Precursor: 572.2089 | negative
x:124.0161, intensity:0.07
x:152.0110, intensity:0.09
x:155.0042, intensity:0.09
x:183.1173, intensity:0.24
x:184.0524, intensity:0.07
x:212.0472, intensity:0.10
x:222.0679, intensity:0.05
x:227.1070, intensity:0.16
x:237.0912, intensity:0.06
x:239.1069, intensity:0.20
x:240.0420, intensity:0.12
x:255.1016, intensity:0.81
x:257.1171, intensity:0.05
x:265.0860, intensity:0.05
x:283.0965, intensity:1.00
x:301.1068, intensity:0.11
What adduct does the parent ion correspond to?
[M-H]-
Molecular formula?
C33H35NO6S
Ontology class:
Anilides
Translate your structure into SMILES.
CC(C)c1ccccc1Cc1cc(C(=O)Nc2ccc(S(=O)(=O)c3ccccc3C(C)(C)C)cc2)c(O)c(O)c1O
Identity:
TW-37
MS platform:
Orbitrap ID-X
Energy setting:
NCE 60
